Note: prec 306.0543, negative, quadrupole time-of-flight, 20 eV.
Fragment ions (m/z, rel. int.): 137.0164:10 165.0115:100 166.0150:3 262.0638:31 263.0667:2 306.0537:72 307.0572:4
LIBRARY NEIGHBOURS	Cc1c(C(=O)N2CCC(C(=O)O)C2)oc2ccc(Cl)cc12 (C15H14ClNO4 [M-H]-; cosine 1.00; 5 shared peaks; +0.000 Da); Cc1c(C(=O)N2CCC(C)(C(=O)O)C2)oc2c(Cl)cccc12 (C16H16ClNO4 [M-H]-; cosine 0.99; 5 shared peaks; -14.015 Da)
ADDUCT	[M-H]-
CANDIDATE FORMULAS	C15H14ClNO4 (+1.4 ppm), C9H6F5N7 (+3.6 ppm), C16H12F3NS (-8.7 ppm); 64 CHNOPSFCl formulas within 10 ppm
FORMULA	C15H14ClNO4
NEUTRAL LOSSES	CO2 (carbon dioxide) to 262.0638
RDBE	9
SMILES	Cc1c(C(=O)N2CCC(C(=O)O)C2)oc2c(Cl)cccc12
